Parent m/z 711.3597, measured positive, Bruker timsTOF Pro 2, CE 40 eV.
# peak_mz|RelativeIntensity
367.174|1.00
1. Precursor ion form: [2M+Na]+
2. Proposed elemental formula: C18H24N4O3
3. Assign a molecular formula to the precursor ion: C36H48N8NaO6+
